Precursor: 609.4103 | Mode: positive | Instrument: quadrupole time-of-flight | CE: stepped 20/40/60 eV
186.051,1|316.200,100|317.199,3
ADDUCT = [2M+Na]+
FORMULA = C16H27N3O2
RDBE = 5
